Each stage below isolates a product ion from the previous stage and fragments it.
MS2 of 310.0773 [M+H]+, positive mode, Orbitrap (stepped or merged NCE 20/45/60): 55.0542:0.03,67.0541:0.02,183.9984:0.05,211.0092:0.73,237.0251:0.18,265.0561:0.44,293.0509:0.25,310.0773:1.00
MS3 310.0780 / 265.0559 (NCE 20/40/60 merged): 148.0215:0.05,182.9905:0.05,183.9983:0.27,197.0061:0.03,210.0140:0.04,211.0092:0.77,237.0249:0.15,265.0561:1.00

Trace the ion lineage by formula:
C14H17ClN3OS+, minus CH3NO gives C13H14ClN2S+
Chemical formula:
C14H16ClN3OS
Report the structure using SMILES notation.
c12cc(Cl)cc(C)c1nc(N1CCC(C(N)=O)CC1)s2
